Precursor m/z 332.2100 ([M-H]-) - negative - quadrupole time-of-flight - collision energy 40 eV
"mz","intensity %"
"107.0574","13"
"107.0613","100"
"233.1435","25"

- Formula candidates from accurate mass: C17H27N5O2 (+2.4 ppm), C12H28ClN9 (+5.0 ppm), C16H31NO6 (+6.4 ppm); 13 CHNOPSFCl formulas within 10 ppm
- Formula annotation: C17H27N5O2
- Determine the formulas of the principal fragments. 107.0613 C6H7N2-
- What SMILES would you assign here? N(C(=O)N1CCC(NC(=O)c2cncnc2CC)CC1)C(C)(C)C
